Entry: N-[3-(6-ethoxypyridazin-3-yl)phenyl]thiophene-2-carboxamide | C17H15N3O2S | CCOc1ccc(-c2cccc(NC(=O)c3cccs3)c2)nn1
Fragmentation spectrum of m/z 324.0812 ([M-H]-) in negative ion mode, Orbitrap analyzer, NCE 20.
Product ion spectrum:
m/z: 324.0803,82.9955,240.0769,214.0977,212.0456,212.0708
Rel. Int.: 100,31,22,9,7,2
annotation: C17H14N3O2S-,C4H3S-,C13H10N3O2-,C12H12N3O-,C11H6N3O2-,-
